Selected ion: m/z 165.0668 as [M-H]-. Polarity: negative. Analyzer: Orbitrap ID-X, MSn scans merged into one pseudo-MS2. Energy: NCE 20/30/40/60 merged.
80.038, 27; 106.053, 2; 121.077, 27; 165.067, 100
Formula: C8H10N2O2
Fragments: 121.077 C7H9N2-, 80.038 C4H4N2-
Neutral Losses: CO2 (carbon dioxide) to 121.077
Smiles: O=C(O)C1CCn2ccnc2C1
